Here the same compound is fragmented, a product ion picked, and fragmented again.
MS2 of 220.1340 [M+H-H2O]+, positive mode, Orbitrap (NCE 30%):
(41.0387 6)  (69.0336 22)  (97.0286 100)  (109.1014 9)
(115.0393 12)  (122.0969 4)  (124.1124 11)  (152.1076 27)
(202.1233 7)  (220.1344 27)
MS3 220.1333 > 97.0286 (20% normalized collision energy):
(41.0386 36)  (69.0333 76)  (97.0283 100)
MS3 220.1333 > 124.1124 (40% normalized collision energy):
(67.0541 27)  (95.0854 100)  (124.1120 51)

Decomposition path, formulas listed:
C13H18NO2+ -(C8H13N)-> C5H5O2+
C13H18NO2+ -(C5H4O2)-> C8H14N+
1. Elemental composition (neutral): C13H19NO3
2. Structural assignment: O=C(O)C1(C(=O)N2CC3CCCCC3C2)CC1
